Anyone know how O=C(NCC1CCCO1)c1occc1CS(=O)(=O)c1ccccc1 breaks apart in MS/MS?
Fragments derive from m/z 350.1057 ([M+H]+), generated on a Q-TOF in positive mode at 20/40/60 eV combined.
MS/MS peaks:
DOMINANT (above 30% of base peak): [350.106 208.097 109.029]
INTERMEDIATE (5-30%): [266.048 249.022 185.060 157.065 129.070 128.067 126.055 125.006 124.040 98.024 97.011 85.065 83.049 81.034 67.054]
